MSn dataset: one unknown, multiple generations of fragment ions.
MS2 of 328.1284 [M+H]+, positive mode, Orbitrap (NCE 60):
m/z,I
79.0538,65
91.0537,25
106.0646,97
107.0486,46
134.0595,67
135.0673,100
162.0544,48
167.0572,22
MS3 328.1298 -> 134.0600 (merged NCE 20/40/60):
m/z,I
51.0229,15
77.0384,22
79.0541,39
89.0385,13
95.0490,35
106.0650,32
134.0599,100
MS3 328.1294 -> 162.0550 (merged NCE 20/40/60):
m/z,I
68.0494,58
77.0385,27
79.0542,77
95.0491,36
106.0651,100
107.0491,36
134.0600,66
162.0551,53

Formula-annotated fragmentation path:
C17H18N3O4+ -(C9H10N2O3)-> C8H8NO+
C17H18N3O4+ -(C8H10N2O2)-> C9H8NO2+
{"formula": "C17H17N3O4", "smiles": "NC(=O)COc1ccc(NC(=O)c2cc(C3CC3)[nH]c(=O)c2)cc1"}
